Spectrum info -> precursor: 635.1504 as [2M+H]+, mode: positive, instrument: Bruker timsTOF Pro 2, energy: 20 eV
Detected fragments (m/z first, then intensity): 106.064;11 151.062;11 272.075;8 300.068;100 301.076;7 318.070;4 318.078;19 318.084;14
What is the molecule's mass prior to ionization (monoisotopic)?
317.0722
What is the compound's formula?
C16H15NO4S
Assigned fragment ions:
318.078 C16H16NO4S+; 300.068 C16H14NO3S+; 106.064 C7H8N+
Putative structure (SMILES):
c1(S(=O)(=O)Nc2cccc(CC(=O)O)c2)ccc(C=C)cc1
